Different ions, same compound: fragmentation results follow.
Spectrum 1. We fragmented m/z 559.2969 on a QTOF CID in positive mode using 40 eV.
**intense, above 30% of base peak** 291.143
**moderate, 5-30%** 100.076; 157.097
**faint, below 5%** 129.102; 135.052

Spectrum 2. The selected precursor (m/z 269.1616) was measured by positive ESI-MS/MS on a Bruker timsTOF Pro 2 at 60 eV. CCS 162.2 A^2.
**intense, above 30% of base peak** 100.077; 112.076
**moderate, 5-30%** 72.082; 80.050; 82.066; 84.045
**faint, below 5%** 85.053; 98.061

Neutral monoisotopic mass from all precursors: 268.1538 from 559.2969 as [2M+Na]+, 268.1543 from 269.1616 as [M+H]+.
What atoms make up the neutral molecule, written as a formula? C12H20N4O3. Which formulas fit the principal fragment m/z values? from the [2M+Na]+ precursor, 291.143 C12H20N4NaO3+, 157.097 C7H13N2O2+, 100.076 C5H10NO+. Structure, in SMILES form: CCCc1nc(CN2CCOC(C)C2C(N)=O)no1.
